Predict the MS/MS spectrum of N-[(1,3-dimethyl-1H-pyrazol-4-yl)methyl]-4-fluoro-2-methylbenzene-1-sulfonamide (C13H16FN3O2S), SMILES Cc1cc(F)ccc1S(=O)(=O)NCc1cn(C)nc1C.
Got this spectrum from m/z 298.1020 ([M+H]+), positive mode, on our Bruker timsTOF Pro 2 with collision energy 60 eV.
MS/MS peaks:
124.087 0.25 C6H10N3+ | 110.072 0.40 | 109.076 0.55 C6H9N2+ | 109.045 1.00 C7H6F+ | 107.060 0.16 C6H7N2+ | 97.076 0.23 C5H9N2+ | 93.045 0.44 C5H5N2+ | 89.039 0.07 C7H5+ | 83.060 0.32 C4H7N2+ | 83.029 0.45 | 82.065 0.12 | 81.044 0.07 C4H5N2+ | 80.049 0.27 C5H6N+ | 69.045 0.11 | 68.049 0.26 | 66.034 0.06 C4H4N+
CCS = 167.6
